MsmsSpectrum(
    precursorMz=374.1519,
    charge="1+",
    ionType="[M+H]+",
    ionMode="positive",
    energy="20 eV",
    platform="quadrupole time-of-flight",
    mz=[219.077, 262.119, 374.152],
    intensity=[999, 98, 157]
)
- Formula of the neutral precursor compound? C19H20FN3O4
- Which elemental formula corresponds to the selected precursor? C19H21FN3O4+
- Propose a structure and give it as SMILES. Fc1ccccc1OCCNC(=O)c1cc(NC(C)=O)cc(NC(C)=O)c1
